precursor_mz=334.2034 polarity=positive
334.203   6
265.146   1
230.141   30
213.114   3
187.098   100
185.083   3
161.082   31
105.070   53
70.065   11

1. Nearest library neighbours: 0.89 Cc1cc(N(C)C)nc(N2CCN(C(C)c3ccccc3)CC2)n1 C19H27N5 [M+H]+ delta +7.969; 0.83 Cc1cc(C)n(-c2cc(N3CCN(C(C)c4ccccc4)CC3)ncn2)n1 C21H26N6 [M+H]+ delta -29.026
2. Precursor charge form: [M+H]+
3. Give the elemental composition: C20H23N5
4. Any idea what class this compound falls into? Piperazines
5. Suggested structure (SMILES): CC(Nc1nc(N2CCNCC2)nc2ccccc12)c1ccccc1
6. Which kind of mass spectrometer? Orbitrap ID-X
7. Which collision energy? NCE 45%
